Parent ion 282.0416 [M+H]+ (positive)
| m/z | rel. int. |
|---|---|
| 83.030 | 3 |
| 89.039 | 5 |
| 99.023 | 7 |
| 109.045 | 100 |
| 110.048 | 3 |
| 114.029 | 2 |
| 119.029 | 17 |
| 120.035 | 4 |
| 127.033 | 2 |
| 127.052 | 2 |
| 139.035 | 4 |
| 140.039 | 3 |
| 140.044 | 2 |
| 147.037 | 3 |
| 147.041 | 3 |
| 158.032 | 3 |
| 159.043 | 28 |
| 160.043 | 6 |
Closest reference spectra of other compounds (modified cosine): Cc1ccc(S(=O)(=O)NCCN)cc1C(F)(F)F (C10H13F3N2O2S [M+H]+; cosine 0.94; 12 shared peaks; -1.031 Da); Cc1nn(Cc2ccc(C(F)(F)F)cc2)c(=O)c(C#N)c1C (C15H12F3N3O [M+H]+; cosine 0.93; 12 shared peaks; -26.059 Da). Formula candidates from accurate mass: C10H10F3NO3S (+3.5 ppm), C14H8N3O2P (-3.9 ppm), C9H13Cl2F4N (-6.4 ppm), C12H9ClFN3O2 (-8.6 ppm); 40 CHNOPSFCl formulas within 10 ppm. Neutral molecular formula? C10H10F3NO3S. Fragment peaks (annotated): 159.043 C8H6F3+; 119.029 C8H4F+; 89.039 C7H5+. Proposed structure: NC(=O)CS(=O)(=O)Cc1cccc(C(F)(F)F)c1. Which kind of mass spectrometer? Bruker timsTOF Pro 2. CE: 60 eV.
